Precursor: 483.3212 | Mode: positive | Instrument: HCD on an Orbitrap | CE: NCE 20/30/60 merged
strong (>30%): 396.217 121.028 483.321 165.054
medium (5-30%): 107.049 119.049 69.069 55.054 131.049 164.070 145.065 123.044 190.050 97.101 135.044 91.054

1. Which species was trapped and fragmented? [M]+
2. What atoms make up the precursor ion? C29H43N2O4+
3. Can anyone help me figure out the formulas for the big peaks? 396.217 C24H30NO4+; 121.028 C7H5O2+; 107.049 C7H7O+
4. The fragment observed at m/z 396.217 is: C24H30NO4+
5. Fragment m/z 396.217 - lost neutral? C5H13N
6. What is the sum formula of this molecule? C29H43N2O4+
7. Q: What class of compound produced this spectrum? Benzenoids > Benzene and substituted derivatives > Anilides
8. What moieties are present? ester; amide; quaternary ammonium; benzene ring; long alkyl chain
9. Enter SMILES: CCCCCCCCOc1ccccc1C(=O)Nc1ccc(C(=O)OCC[N+](C)(CC)CC)cc1
10. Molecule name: Otilonium
